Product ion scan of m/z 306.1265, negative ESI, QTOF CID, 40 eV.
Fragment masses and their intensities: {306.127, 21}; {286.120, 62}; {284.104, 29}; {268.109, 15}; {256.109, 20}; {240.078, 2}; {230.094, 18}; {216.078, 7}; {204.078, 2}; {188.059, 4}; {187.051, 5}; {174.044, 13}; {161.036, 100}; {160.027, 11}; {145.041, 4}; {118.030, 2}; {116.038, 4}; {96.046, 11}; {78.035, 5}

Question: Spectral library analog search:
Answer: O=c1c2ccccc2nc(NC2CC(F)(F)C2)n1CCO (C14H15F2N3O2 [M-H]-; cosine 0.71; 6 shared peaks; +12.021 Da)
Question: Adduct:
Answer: [M-H]-
Question: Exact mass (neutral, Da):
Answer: 307.1332
Question: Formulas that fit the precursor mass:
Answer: C15H18FN3O3 (+1.8 ppm), C12H23Cl2N5 (+2.4 ppm), C12H22ClF4NO (+3.8 ppm), C10H18F5N3O2 (+6.1 ppm); 32 CHNOPSFCl formulas within 10 ppm
Question: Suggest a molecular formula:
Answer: C15H18FN3O3
Question: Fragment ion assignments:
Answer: 286.120 C15H16N3O3-; 268.109 C15H14N3O2-; 256.109 C14H14N3O2-; 230.094 C12H12N3O2-; 216.078 C11H10N3O2-; 187.051 C10H7N2O2-; 96.046 C5H6NO-; 78.035 C5H4N-
Question: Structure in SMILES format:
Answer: O=c1c2ccccc2nc(N2CCC(F)(CO)C2)n1CCO
Question: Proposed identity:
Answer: 2-[3-fluoro-3-(hydroxymethyl)pyrrolidin-1-yl]-3-(2-hydroxyethyl)-3,4-dihydroquinazolin-4-one
